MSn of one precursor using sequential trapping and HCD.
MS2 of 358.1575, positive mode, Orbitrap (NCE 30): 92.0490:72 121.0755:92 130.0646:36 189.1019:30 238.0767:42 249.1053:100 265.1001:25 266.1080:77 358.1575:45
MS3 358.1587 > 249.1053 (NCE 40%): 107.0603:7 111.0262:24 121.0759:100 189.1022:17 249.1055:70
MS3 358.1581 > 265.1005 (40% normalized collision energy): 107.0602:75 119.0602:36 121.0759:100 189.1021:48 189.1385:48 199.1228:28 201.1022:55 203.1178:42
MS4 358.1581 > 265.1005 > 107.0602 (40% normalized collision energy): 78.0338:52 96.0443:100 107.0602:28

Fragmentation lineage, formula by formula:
C19H24N3O2S+ -(C6H7NO)-> C13H17N2OS+
C19H24N3O2S+ -(C6H7N)-> C13H17N2O2S+ -(C7H10O2S)-> C6H7N2+
adduct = [M+H]+
formula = C19H23N3O2S
smiles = O=S1(=Nc2ccccc2)CCC2(CC1)CN(c1ccccn1)CCO2
